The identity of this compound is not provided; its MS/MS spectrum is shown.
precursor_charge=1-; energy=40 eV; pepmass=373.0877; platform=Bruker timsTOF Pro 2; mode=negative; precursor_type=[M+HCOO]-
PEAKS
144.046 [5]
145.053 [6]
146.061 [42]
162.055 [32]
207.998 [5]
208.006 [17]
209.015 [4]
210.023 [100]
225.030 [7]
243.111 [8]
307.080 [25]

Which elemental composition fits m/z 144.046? C9H6NO-
Suggest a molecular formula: C14H17FN2O4S
Putative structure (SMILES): O=C1NCCc2ccc(S(=O)(=O)N3CC(F)CC3CO)cc21
